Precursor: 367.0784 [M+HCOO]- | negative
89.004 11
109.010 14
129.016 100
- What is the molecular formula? C12H16F2N2O4S
- Determine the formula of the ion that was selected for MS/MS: C13H17F2N2O6S-
- Which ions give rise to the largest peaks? 129.016 C6H3F2O-, 109.010 C6H2FO-
- Assign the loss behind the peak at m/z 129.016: C7H14N2O5S
- Give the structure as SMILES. O=S(C)(=O)CCNC(=O)NCCOc1ccc(F)cc1F
- Instrument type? Bruker timsTOF Pro 2
- Energy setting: 60 eV
- CCS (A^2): 181.6
